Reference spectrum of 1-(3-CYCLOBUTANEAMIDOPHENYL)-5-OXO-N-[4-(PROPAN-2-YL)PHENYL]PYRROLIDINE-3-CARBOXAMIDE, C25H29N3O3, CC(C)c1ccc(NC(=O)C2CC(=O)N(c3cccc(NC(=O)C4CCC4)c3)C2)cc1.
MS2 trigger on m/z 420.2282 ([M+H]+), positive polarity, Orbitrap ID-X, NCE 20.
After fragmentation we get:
strong (>30%): 203.118 [C12H15N2O+] 218.118 [C13H16NO2+] 285.124 [C16H17N2O3+] 420.229 [C25H30N3O3+]
medium (5-30%): 191.118 [C11H15N2O+] 338.149 338.187 [C20H24N3O2+]
weak (<5%): 55.054 [C4H7+] 135.044 203.082 [C11H11N2O2+] 241.134 [C15H17N2O+]
